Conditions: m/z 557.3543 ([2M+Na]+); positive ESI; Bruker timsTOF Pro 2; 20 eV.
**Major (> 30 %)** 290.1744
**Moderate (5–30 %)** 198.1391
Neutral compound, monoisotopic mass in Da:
267.1834
Molecular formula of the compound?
C15H25NO3
What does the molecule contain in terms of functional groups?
amide, alcohol, pyrrolidine
So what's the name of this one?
1-(4-cyclopropyloxane-4-carbonyl)-4,4-dimethylpyrrolidin-3-ol
Best-matching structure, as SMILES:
CC1(C)CN(C(=O)C2(C3CC3)CCOCC2)CC1O
